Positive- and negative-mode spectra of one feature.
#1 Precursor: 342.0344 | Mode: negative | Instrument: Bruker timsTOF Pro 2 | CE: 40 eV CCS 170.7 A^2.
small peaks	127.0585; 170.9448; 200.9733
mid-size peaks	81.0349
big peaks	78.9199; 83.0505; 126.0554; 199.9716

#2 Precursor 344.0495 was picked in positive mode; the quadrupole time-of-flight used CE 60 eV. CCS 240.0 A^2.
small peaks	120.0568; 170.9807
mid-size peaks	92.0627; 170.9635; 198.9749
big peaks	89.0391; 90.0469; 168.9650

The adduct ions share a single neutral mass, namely 343.0417 from 342.0344 as [M-H]-, 343.0422 from 344.0495 as [M+H]+.
FORMULA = C14H18BrNO4
FRAGMENTS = from the [M+H]+ precursor, 198.9749 C8H8BrO+, 168.9650 C7H6Br+, 92.0627 C7H8+, 90.0469 C7H6+, 89.0391 C7H5+
NAME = 5-{[(5-bromo-2-methoxyphenyl)methyl]carbamoyl}pentanoic acid
SMILES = COc1ccc(Br)cc1CNC(=O)CCCCC(=O)O
